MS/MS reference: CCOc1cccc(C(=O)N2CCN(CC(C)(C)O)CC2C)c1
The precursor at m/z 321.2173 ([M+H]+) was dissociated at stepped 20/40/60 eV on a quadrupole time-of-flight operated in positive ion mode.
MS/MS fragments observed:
peak_mz,Height
149.060,100
321.218,69
121.065,35
303.207,29
77.039,16
91.055,12
121.029,12
93.034,10
155.155,9
65.039,4
232.133,3
192.102,3
97.076,2
103.054,2
CCS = 186.0
